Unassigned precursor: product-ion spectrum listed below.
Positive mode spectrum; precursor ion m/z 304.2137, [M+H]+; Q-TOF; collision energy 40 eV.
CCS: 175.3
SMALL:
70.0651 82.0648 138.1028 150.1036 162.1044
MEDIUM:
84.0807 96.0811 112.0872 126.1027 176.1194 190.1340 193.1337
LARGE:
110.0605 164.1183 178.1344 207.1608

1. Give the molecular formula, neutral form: C16H25N5O
2. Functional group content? tertiary amine; piperidine
3. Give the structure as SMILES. Cc1nc(CN2CCCCC2c2n[nH]c(C(C)C)n2)oc1C
